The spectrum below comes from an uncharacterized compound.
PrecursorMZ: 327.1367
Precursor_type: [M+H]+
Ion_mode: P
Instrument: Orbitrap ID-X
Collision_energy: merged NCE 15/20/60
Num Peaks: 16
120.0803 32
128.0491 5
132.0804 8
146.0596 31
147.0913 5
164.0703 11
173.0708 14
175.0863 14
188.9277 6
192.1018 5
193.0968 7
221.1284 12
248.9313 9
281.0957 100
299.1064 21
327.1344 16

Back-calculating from [M+H]+, 327.1367 - 1.0073 yields a neutral mass of 326.1294 Da.
Accurate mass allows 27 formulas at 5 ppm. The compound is C15H22N2O4S (-1.9 ppm, 6 rings plus double bonds).
Breaking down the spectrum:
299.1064 C13H19N2O4S+, loss of ethylene (C2H4)
281.0957 C13H17N2O3S+, loss of ethanol (C2H6O)
221.1284 C12H17N2O2+, loss of C3H6O2S
175.0863 C10H11N2O+, loss of C5H12O3S
173.0708 C10H9N2O+, loss of C5H14O3S
146.0596 C9H8NO+, loss of C6H15NO3S
120.0803 C8H10N+, loss of C7H13NO4S
Fragments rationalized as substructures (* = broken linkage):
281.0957 *C(=O)Nc1ccc2c(c1)CN(S(=O)(=O)CCC)CC2
221.1284 *N1CCc2ccc(NC(=O)OCC)cc2C1
175.0863 *C(=O)Nc1ccc2c(c1)CN(*)CC2
173.0708 *C(=O)Nc1ccc2c(c1)CN(*)CC2
Answer: C15H22N2O4S, CCCS(=O)(=O)N1CCc2ccc(NC(=O)OCC)cc2C1
